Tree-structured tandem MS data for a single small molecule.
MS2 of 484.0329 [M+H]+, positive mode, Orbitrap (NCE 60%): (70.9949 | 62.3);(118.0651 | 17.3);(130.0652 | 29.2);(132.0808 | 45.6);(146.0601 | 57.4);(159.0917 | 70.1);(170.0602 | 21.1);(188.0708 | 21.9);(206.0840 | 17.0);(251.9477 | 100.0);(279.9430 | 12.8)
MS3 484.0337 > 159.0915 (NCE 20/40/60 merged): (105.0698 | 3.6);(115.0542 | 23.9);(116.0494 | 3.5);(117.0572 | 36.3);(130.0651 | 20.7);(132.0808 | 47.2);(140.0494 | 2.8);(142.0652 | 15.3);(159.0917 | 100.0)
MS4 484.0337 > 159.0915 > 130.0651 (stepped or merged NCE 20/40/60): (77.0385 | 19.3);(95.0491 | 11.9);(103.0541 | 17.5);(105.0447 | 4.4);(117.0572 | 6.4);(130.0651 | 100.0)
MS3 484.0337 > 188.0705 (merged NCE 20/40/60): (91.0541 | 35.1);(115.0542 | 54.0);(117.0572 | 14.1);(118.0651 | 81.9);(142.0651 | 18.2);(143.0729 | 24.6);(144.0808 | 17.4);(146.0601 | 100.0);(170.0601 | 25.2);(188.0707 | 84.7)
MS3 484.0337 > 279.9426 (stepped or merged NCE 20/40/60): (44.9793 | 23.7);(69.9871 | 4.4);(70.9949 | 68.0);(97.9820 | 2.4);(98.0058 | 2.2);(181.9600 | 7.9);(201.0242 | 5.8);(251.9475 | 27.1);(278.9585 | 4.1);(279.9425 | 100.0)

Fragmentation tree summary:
C22H19BrN3O3S+ -(C12H8BrNO3S)-> C10H11N2+ -(CH3N)-> C9H8N+
C22H19BrN3O3S+ -(C11H9BrN2OS)-> C11H10NO2+
C22H19BrN3O3S+ -(C11H12N2O2)-> C11H7BrNOS+
{"formula": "C22H18BrN3O3S", "class": "Organic acids and derivatives / Carboxylic acids and derivatives", "smiles": "O=C(Cc1csc(-c2cccc(Br)c2)n1)NC(Cc1c[nH]c2ccccc12)C(=O)O", "name": "(2S)-2-{2-[2-(3-bromophenyl)-1,3-thiazol-4-yl]acetamido}-3-(1H-indol-3-yl)propanoic acid"}
